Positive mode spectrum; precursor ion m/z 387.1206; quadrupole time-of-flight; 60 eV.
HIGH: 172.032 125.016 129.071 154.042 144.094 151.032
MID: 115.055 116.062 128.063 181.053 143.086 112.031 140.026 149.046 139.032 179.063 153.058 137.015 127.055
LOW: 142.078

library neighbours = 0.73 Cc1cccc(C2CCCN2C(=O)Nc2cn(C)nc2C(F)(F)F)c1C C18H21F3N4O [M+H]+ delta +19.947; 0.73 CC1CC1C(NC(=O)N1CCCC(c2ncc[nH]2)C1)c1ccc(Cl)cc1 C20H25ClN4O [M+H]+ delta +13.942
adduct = [M+H]+
neutral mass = 386.1121
formula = C17H18ClF3N4O
fragments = 181.053 C9H10ClN2+, 149.046 C6H5N4O+, 143.086 C11H11+, 125.016 C7H6Cl+, 115.055 C9H7+
groups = urea; benzene ring; piperidine; pyrazole; trifluoromethyl; aryl chloride
smiles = Cn1cc(NC(=O)N2CCC(c3cccc(Cl)c3)CC2)c(C(F)(F)F)n1
